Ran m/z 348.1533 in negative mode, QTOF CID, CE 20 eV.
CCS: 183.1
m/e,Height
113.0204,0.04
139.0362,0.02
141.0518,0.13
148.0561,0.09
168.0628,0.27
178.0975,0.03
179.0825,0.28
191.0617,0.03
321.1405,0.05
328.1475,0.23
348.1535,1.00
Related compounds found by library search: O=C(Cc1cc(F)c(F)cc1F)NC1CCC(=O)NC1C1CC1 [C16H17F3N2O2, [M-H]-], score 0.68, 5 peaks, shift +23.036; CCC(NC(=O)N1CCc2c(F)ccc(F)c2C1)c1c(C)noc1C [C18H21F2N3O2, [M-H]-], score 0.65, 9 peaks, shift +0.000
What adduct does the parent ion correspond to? [M-H]-
Empirical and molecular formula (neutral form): C18H21F2N3O2
What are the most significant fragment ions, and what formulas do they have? 328.1475 C18H19FN3O2-, 179.0825 C9H11N2O2-, 168.0628 C9H8F2N-, 148.0561 C9H7FN-, 141.0518 C8H7F2-
What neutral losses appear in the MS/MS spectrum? FH (hydrogen fluoride) to 328.1475
What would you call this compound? N-[1-(3,5-dimethyl-1,2-oxazol-4-yl)propan-2-yl]-5,8-difluoro-1,2,3,4-tetrahydroisoquinoline-2-carboxamide
Any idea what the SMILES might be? Cc1noc(C)c1CC(C)NC(=O)N1CCc2c(F)ccc(F)c2C1
